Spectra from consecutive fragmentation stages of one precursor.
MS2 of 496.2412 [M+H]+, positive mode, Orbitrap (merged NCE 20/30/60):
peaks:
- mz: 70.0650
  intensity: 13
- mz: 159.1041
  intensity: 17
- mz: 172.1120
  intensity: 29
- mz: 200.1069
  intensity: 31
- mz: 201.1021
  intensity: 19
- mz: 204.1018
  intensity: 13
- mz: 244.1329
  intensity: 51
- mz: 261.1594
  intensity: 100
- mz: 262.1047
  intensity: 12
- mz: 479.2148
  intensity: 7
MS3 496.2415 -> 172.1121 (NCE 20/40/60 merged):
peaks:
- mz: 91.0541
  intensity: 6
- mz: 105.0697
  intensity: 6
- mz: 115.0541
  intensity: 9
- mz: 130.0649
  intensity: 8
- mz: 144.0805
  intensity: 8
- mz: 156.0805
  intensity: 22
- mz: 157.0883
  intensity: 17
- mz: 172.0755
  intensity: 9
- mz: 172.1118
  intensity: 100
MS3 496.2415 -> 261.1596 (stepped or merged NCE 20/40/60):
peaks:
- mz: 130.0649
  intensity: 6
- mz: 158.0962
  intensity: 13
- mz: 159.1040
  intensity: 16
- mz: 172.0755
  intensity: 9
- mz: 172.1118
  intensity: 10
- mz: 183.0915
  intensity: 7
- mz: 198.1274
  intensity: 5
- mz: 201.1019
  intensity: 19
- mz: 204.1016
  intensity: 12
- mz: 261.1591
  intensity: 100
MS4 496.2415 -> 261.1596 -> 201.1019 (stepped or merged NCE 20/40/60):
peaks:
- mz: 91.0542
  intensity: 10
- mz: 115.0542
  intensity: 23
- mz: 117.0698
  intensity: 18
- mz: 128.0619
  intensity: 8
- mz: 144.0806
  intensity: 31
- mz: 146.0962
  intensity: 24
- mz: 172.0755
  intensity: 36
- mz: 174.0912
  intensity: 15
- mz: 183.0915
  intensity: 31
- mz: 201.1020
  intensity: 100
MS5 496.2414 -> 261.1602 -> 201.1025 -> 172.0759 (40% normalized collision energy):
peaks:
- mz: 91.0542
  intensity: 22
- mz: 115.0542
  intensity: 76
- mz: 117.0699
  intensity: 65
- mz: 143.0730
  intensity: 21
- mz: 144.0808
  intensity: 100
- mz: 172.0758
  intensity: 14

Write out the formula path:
C25H33F3N3O4+ -(C13H19F3N2O4)-> C12H14N+
C25H33F3N3O4+ -(C10H12F3NO2)-> C15H21N2O2+ -(C3H8O)-> C12H13N2O+ -(CH3N)-> C11H10NO+
Composition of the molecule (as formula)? C25H32F3N3O4
Superclass/class: Indolecarboxylic acids and derivatives
Proposed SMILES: CC(Cc1cc2c(c(C(N)=O)c1)N(CCCO)CC2)NCCOc1ccccc1OCC(F)(F)F
State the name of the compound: Silodosin
